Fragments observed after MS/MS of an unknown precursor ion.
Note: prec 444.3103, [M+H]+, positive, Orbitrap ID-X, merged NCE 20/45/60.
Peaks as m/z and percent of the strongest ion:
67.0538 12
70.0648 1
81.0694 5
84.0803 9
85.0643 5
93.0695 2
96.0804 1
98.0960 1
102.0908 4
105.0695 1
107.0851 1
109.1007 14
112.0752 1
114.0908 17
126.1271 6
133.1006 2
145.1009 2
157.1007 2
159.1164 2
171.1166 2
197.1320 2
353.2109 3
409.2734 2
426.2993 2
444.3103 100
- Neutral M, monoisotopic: 443.3036
- Precursor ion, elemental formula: C27H42NO4+
- Fragment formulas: 126.1271 C8H16N+; 114.0908 C6H12NO+; 109.1007 C8H13+; 84.0803 C5H10N+; 67.0538 C5H7+
- Deduce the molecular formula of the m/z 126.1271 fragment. C8H16N+
- Mass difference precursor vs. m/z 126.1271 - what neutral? C19H26O4
- Fingerprint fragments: 84.0803 = tetrahydropyridinium (piperidine type)
- Assigned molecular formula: C27H41NO4
- how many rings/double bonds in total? 8
- Which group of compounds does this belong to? Steroids and steroid derivatives
- Key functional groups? ketone, alcohol, secondary amine, piperidine
- Identify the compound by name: Yibeissine
- Write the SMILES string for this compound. CC1=C2C(O)C3C(CC(=O)C4CC(O)CCC43C)C2CCC12OC1CC(C)CNC1C2C
